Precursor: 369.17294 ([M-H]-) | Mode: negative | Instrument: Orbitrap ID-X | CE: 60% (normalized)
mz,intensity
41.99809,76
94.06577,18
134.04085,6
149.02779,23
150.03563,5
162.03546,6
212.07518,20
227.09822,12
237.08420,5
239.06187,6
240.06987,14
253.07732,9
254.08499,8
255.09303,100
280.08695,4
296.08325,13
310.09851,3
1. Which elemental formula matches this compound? C20H23FN4O2
2. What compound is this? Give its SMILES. CCNCCNC(=O)c1c(C)[nH]c(C=C2C(=O)Nc3ccc(F)cc32)c1C
3. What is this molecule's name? N-Desethyl Sunitinib
